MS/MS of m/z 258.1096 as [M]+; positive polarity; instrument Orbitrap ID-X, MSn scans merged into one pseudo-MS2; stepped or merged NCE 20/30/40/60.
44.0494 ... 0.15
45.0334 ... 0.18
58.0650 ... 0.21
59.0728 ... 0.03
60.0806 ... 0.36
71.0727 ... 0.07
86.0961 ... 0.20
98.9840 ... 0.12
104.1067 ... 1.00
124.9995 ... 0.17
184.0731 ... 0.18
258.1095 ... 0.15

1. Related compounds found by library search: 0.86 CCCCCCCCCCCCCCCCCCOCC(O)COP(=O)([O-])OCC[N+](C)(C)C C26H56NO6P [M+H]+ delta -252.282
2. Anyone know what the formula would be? C8H21NO6P+
3. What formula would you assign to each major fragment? 104.1067 C5H14NO+; 60.0806 C3H10N+; 58.0650 C3H8N+
4. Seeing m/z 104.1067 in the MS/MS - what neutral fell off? C3H7O5P
5. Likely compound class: Glycerophosphocholines
6. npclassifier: Fatty acids > Glycerophospholipids
7. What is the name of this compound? Choline Alfoscerate
8. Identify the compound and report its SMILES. C[N+](C)(C)CCOP(=O)(O)OCC(O)CO
9. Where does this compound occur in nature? Homo sapiens, Caenorhabditis elegans
